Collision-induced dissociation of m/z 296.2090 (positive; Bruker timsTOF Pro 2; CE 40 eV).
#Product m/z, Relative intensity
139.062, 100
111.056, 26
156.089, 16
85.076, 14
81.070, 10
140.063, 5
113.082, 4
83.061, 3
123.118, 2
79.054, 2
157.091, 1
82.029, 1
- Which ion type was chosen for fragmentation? [M+H]+
- Which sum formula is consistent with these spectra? C14H25N5O2
- Resolved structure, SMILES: Cc1c(NC(=O)NC(C)(CO)C2CCCCC2)nnn1C
